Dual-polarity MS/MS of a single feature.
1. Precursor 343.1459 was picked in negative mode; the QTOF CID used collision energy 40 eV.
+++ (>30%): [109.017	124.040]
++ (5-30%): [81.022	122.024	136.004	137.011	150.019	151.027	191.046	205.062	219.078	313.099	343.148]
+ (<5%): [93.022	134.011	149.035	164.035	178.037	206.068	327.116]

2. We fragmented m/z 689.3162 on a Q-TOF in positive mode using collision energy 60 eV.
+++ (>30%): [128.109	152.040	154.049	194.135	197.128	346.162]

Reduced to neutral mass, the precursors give 344.1532 from 343.1459 as [M-H]-; 344.1545 from 689.3162 as [2M+H]+.
1. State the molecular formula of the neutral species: C19H21FN2O3
2. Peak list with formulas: from the [2M+H]+ precursor, 154.049 C7H8NO3+
3. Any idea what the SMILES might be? C1(NC(=O)c2c[nH]c(=O)cc2OC)(C(C)(C)c2ccc(F)cc2)CC1
